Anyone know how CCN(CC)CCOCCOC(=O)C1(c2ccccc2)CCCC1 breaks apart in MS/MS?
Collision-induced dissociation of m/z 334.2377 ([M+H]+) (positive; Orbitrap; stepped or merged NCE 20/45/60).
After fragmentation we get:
tall (>30%) | 72.0806 [C4H10N+]; 100.1118 [C6H14N+]; 334.2377 [C20H32NO3+]
medium (5-30%) | 44.0494 [C2H6N+]; 73.0282 [C3H5O2+]; 91.0541 [C7H7+]; 145.1012 [C11H13+]
short (<5%) | 67.0540 [C5H7+]; 217.1227 [C14H17O2+]
